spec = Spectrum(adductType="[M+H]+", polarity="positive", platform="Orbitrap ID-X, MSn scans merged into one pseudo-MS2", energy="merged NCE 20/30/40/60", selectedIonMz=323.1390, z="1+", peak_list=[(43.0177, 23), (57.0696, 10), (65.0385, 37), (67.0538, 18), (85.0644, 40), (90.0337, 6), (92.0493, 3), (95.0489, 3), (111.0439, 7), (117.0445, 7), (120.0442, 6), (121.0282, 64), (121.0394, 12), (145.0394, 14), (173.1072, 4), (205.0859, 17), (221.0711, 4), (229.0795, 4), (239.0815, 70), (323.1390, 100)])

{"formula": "C19H18N2O3", "smiles": "N#Cc1ccccc1NC(=O)c1ccc(OCC2CCCO2)cc1"}
